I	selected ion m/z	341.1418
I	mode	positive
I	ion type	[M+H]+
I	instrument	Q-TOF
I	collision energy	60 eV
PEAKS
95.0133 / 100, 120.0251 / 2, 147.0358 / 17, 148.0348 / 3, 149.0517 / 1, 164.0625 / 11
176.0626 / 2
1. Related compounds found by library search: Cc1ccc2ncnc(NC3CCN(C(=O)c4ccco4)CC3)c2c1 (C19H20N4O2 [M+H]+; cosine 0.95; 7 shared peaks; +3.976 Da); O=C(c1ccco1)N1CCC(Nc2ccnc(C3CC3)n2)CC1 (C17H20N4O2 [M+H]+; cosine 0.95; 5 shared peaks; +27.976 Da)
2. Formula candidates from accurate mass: C10H19ClF2N8O (+2.0 ppm), C18H17FN4O2 (+2.9 ppm), C14H25FO6S (-3.1 ppm), C15H21FN4O2S (-7.1 ppm); 59 CHNOPSFCl formulas within 10 ppm
3. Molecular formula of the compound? C18H17FN4O2
4. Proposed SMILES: O=C(c1ccco1)N1CCC(Nc2ncnc3ccc(F)cc23)CC1
5. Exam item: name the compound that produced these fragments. 6-fluoro-N-[1-(furan-2-carbonyl)piperidin-4-yl]quinazolin-4-amine
